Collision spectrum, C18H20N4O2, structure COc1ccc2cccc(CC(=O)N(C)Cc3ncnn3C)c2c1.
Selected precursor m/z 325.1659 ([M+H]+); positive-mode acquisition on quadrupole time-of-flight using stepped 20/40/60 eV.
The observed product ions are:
strong (>30%): 84.0565 127.0983 128.0628 171.0815
medium (5-30%): 156.0579 325.1667
weak (<5%): 141.0709
